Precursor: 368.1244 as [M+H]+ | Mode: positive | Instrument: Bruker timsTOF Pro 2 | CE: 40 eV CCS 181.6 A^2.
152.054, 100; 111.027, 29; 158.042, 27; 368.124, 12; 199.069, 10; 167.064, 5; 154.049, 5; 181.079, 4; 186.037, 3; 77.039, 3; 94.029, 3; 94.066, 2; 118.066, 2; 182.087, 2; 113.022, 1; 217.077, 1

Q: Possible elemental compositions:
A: C12H17N9O3S (-1.0 ppm), C17H19F2N3O2S (+1.4 ppm), C20H21N3S2 (-1.5 ppm), C10H23ClFN3O8 (+3.7 ppm); 106 CHNOPSFCl formulas within 10 ppm
Q: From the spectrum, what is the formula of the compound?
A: C17H19F2N3O2S
Q: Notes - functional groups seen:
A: amide; pyridine; thiazole
Q: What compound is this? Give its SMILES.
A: Cc1nc2c(s1)C(N(C)C(=O)c1cccc(OCC(F)F)n1)CCC2
